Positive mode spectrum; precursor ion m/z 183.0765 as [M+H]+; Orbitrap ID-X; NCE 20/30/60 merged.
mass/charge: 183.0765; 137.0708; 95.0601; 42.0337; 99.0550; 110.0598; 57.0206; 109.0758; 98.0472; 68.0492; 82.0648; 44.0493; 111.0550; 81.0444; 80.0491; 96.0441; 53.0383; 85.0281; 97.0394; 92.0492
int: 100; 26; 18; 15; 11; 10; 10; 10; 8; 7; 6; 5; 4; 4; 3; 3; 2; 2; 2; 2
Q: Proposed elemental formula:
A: C8H10N2O3
Q: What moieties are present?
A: carboxylic acid; pyrazole
Q: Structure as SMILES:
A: Cn1cc(OC2(C(=O)O)CC2)cn1
